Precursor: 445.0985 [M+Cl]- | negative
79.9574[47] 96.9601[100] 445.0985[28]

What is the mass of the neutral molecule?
410.1300
Candidate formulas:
C22H22N2O4S (-2.3 ppm), C13H21F2N6O5P (+2.9 ppm), C18H15F5N6 (+3.1 ppm), C9H22Cl2F2N10O2 (+4.6 ppm), C19H32Cl2OS2 (+4.7 ppm); 99 CHNOPSFCl formulas within 5 ppm
Anyone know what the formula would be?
C22H22N2O4S
Which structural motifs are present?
amide; methoxy; aniline nitrogen; sulfonamide; benzene ring
Annotated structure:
COc1ccccc1N(C)S(=O)(=O)c1ccc(C(=O)NCc2ccccc2)cc1
MS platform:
Orbitrap ID-X, MSn scans merged into one pseudo-MS2
Energy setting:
stepped or merged NCE 15/20/40/60
